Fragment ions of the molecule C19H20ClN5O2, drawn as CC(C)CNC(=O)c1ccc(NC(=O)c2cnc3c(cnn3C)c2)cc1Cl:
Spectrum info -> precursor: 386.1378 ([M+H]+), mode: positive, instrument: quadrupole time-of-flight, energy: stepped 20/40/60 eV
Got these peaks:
{"msms": [[132.056, 21, "C7H6N3+"], [154.990, 4], [160.051, 100, "C8H6N3O+"], [313.049, 32, "C15H10ClN4O2+"], [386.138, 31, "C19H21ClN5O2+"]]}
